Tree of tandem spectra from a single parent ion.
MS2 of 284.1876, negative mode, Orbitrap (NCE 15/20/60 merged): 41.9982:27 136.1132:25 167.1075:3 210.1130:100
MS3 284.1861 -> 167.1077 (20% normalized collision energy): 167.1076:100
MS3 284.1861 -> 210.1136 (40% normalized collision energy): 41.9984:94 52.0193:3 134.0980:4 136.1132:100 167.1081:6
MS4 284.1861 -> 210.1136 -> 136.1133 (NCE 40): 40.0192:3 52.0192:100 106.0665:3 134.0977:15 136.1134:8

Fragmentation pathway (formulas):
C15H26NO4- -(C5H11NO2)-> C10H15O2-
C15H26NO4- -(C4H10O)-> C11H16NO3- -(C2H2O3)-> C9H14N-
Adduct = [M-H]-
Formula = C15H27NO4
Smiles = CC(C)(C)OC(=O)NC(CCC1CCCCC1)C(=O)O
